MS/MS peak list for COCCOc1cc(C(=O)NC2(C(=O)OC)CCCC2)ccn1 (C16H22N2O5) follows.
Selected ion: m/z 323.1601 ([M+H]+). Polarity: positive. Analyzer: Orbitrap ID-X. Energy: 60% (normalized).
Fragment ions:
|peak|m/z|I|Ion|
|---|---|---|---|
|1|205.097|53|C11H13N2O2+|
|2|203.118|26|C12H15N2O+|
|3|180.065|14|C9H10NO3+|
|4|177.102|64|C10H13N2O+|
|5|139.050|14|C6H7N2O2+|
|6|122.023|100|C6H4NO2+|
|7|94.028|30|C5H4NO+|
|8|59.049|99|C3H7O+|
